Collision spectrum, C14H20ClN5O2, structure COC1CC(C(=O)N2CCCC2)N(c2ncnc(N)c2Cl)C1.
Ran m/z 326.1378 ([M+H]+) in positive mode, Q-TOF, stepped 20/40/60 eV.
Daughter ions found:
326.1396 999 C14H21ClN5O2+
195.0438 479
227.0700 371 C9H12ClN4O+
143.0248 150
151.0619 136 C6H7N4O+
170.0356 111
169.0285 66
157.0261 61 C5H6ClN4+
201.0543 61 C7H10ClN4O+
129.0092 52
151.0063 51
168.0329 51 C7H7ClN3+
255.0650 47 C10H12ClN4O2+
153.0096 33
186.0320 32
93.0455 31 C5H5N2+
